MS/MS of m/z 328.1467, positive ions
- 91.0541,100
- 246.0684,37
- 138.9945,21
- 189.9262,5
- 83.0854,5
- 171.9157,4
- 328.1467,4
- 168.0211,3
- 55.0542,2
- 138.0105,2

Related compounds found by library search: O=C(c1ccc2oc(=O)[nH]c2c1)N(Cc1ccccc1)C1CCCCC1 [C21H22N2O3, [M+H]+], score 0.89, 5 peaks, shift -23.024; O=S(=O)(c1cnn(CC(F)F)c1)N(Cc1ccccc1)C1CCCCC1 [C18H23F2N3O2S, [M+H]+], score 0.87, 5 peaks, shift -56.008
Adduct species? [M+H]+
Exact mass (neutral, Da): 327.1390
Candidate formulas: C20H22ClNO (+1.3 ppm), C11H18FN9S (+1.3 ppm), C10H25N5O3S2 (-1.4 ppm), C16H23FNO3P (-1.6 ppm), C12H20F3N3O4 (-3.6 ppm); 21 CHNOPSFCl formulas within 5 ppm
Give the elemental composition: C20H22ClNO
In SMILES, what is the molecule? O=C(c1ccc(Cl)cc1)N(Cc1ccccc1)C1CCCCC1
Substance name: FPS-ZM1
Instrument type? Orbitrap ID-X
Which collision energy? NCE 30
